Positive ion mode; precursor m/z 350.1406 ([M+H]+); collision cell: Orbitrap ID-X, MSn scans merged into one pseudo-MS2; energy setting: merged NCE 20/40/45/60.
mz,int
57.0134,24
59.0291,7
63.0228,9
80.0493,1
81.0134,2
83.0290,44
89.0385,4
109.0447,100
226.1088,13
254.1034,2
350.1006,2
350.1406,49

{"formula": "C19H16FN5O", "smiles": "Cc1nc(-c2cnccn2)nc2c1CCC(=O)N2Cc1ccccc1F", "name": "8-[(2-FLUOROPHENYL)METHYL]-4-METHYL-2-(PYRAZIN-2-YL)-5H,6H,7H,8H-PYRIDO[2,3-D]PYRIMIDIN-7-ONE"}
